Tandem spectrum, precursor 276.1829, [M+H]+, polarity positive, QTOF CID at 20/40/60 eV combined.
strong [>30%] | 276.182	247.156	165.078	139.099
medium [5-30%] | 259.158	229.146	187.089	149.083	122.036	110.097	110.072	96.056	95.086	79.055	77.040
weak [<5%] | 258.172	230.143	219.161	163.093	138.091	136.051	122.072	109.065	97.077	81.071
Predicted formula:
C14H21N5O
Inferred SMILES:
O=C(Nc1cc2n(n1)CCNC2)C1NCC12CCCC2
